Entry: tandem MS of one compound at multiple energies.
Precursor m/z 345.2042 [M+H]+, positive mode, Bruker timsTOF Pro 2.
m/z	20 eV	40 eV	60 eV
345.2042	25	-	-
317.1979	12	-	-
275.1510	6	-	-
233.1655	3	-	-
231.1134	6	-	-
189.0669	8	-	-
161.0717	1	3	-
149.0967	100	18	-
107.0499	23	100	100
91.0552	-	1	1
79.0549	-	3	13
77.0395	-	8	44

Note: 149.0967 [C10H13O+] is the top peak at low CE, replaced by 107.0499 [C7H7O+] once the energy is high.
{"fragments": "149.0967 C10H13O+; 107.0499 C7H7O+; 79.0549 C6H7+; 77.0395 C6H5+", "formula": "C17H24N6O2", "name": "1-(4-{[3-(propan-2-yloxy)phenyl]methyl}piperazin-1-yl)-2-(1H-1,2,3,4-tetrazol-1-yl)ethan-1-one", "smiles": "CC(C)Oc1cccc(CN2CCN(C(=O)Cn3cnnn3)CC2)c1"}
